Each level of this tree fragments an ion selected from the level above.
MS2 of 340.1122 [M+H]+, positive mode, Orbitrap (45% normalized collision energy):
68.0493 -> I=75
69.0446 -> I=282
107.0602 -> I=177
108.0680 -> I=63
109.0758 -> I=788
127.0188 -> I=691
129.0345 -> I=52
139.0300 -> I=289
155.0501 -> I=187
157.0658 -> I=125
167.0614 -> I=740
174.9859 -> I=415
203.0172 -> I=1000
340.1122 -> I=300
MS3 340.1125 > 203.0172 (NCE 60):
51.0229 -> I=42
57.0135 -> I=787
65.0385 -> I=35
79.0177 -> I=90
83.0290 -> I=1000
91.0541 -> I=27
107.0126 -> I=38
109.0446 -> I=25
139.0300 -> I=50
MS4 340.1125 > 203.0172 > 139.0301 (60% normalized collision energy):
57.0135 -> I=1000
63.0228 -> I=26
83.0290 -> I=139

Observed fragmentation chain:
C15H19FN3O3S+ -(C7H11N3)-> C8H8FO3S+
Question: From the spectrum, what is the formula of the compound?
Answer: C15H18FN3O3S
Question: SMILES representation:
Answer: CCOc1ccc(S(=O)(=O)N2CC(Cn3ccnc3)C2)cc1F
